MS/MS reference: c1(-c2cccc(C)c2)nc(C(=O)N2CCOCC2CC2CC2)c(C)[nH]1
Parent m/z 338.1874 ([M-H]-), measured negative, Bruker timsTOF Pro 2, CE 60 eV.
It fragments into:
**Large** 171.093
**Medium** 170.086 / 196.088
CCS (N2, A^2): 188.3
